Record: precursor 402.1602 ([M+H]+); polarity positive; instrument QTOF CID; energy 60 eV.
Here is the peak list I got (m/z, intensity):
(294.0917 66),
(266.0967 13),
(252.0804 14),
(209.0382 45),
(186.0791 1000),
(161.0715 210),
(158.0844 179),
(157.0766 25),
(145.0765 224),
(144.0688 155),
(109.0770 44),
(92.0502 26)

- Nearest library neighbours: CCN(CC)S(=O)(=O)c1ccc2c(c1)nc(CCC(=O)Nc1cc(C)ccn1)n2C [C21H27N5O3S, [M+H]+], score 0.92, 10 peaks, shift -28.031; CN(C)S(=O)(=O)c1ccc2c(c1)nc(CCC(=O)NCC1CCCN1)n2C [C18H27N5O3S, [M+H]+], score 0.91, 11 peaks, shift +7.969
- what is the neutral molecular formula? C19H23N5O3S
- Suggested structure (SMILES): n1c(CCC(=O)Nc2ncccc2C)n(C)c2ccc(S(=O)(=O)N(C)C)cc12
